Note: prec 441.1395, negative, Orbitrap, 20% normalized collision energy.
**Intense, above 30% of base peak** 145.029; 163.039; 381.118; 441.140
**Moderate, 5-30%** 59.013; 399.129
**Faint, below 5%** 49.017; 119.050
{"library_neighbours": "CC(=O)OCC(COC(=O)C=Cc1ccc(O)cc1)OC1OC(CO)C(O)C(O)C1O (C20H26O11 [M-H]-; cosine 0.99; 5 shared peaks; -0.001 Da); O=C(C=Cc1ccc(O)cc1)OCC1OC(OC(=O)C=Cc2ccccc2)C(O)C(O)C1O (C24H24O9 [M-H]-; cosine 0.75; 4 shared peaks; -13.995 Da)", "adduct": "[M-H]-", "candidate_formulas": "C21H27FO7S (+1.4 ppm), C20H26O11 (-1.7 ppm), C16H28ClFN4O5S (+3.3 ppm), C15H29F3O9S (-3.8 ppm), C17H27FO12 (-4.2 ppm); 130 CHNOPSFCl formulas within 5 ppm", "formula": "C20H26O11", "diagnostic_ions": "163.039 = coumarate, 59.013 = acetate or sugar cross-ring ion", "class": "Lipids and lipid-like molecules / Glycerolipids", "np_class": "Shikimates and Phenylpropanoids / Phenylpropanoids (C6-C3)", "name": "Regaloside I", "smiles": "CC(=O)OCC(COC1OC(CO)C(O)C(O)C1O)OC(=O)C=Cc1ccc(O)cc1"}
